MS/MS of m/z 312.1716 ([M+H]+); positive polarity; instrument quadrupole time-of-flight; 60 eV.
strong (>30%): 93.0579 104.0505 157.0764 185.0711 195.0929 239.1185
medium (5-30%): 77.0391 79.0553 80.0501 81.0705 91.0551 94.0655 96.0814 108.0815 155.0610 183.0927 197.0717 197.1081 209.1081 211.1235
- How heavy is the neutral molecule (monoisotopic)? 311.1634
- Fragment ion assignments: 239.1185 C15H15N2O+, 209.1081 C14H13N2+, 197.1081 C13H13N2+, 195.0929 C13H11N2+, 185.0711 C11H9N2O+, 183.0927 C12H11N2+, 157.0764 C10H9N2+, 155.0610 C10H7N2+
- Determine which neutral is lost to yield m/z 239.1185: C3H7NO
- So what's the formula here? C18H21N3O2
- Structural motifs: amide; alcohol; benzene ring; imidazole
- Candidate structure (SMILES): O=C(c1nc(-c2ccccc2)n2c1CCCCC2)N1CC(O)C1
